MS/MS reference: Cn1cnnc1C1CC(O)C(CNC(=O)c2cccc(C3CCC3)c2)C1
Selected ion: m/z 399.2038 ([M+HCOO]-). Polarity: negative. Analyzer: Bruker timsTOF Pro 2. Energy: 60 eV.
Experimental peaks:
+++ [30-100%]: 148.088, 174.093, 146.061, 307.156, 94.040 | ++ [5-30%]: 110.072, 133.064
